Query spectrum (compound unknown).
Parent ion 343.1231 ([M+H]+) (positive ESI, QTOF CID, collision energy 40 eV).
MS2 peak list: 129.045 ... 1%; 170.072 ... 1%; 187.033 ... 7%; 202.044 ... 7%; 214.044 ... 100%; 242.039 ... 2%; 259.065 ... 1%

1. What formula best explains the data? C17H18N4O2S
2. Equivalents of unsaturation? 11
3. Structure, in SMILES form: O=C(Cn1c(-c2cscn2)nc2ccccc21)NCC1(CO)CC1
